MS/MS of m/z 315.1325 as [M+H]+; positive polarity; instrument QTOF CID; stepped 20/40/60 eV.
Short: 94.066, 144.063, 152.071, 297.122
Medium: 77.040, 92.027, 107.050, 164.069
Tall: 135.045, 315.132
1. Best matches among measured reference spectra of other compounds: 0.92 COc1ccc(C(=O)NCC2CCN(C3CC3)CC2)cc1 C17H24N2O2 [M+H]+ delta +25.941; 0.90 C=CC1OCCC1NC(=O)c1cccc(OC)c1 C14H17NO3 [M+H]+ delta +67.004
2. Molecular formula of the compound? C15H17F3N2O2
3. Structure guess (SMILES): COc1cccc(C(=O)NCC23CNCC2(C(F)(F)F)C3)c1
